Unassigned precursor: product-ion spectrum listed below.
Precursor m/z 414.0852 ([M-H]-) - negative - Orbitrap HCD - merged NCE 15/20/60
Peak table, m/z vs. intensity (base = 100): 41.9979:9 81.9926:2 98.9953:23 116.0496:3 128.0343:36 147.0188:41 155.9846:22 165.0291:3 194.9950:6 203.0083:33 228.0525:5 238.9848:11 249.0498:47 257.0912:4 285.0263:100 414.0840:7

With [M-H]- as the ion type, we get M = 414.0852 + 1.0073 = 415.0925.
There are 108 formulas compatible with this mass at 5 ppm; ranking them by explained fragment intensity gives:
C20H18ClN3O5 -2.5 ppm, 100%
C17H20F2N3O3PS -1.5 ppm, 97%
C18H14FN5O6 -0.8 ppm, 92%
C10H16ClF2N9O5 -1.5 ppm, 87%
The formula C20H18ClN3O5 best accounts for the observed fragments, at -2.5 ppm and RDBE 13.
Major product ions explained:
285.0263 C11H10ClN2O5-, loss of C9H7N
249.0498 C11H9N2O5-, loss of C9H8ClN
203.0083 C9H3N2O4-, loss of C11H14ClNO
147.0188 C7H3N2O2-, loss of C13H14ClNO3
128.0343 C5H6NO3-, loss of C15H11ClN2O2
These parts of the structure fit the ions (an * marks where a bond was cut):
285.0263 *C(NC(=O)c1ccc([N+](=O)[O-])cc1Cl)C(=O)OCC
249.0498 *c1cc([N+](=O)[O-])ccc1C(=O)NC(*)C(=O)OCC
128.0343 *C(=O)NC(*)C(=O)OCC
Confirmed: CCOC(=O)C(Cc1c[nH]c2ccccc12)NC(=O)c1ccc([N+](=O)[O-])cc1Cl (C20H18ClN3O5).
